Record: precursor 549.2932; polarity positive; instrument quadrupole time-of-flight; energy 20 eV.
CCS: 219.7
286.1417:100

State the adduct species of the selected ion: [2M+Na]+. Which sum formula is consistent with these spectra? C15H21NO3.
